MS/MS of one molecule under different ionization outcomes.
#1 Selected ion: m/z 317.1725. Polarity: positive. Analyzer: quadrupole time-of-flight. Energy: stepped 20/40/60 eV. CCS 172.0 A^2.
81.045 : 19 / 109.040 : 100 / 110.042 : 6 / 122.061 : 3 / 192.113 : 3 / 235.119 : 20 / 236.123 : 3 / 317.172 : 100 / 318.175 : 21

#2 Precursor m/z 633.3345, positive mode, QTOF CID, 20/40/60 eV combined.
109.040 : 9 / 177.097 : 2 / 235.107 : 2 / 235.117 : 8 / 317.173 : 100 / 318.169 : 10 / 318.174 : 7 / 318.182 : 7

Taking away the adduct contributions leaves 316.1652 from 317.1725 as [M+H]+, 316.1636 from 633.3345 as [2M+H]+.
Formula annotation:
C15H20N6O2
Annotate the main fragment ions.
from the [M+H]+ precursor, 235.119 C11H15N4O2+; 192.113 C10H14N3O+; 109.040 C5H5N2O+; 81.045 C4H5N2+
Write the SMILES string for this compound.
CN(C)c1nc(O)cc(C2CCN(C(=O)c3cncn3C)C2)n1
